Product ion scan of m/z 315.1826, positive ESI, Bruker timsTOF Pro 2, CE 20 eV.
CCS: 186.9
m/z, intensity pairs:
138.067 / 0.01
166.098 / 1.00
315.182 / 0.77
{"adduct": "[M+H]+", "neutral_mass": "314.1743", "candidate_formulas": "C14H23FN4O3 (-0.3 ppm), C12H25F3N4S (+0.4 ppm), C17H22N4O2 (+3.3 ppm); 27 CHNOPSFCl formulas within 10 ppm", "formula": "C17H22N4O2", "rdbe": "9", "smiles": "CCc1ccccc1NC(=O)C(=O)Nc1c(C)nn(CC)c1C", "name": "N-(1-ethyl-3,5-dimethyl-1H-pyrazol-4-yl)-N'-(2-ethylphenyl)ethanediamide"}
